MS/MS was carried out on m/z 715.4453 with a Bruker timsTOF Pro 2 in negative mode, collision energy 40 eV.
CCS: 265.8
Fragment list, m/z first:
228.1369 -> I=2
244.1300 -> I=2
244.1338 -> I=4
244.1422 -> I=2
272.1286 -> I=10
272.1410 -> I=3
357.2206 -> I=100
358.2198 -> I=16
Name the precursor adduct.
[2M-H]-
Neutral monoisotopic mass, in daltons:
358.2256
What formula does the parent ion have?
C42H59N4O6-
Annotate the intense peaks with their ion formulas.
272.1286 C16H18NO3-; 244.1338 C15H18NO2-
m/z 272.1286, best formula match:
C16H18NO3-
Formula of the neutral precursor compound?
C21H30N2O3
What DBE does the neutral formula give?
8
What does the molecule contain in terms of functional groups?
carboxylic acid, amide, tertiary amine, benzene ring, piperidine
Deduced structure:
O=C(O)CCC1CCCN(C(C(=O)N2CCCCC2)c2ccccc2)C1
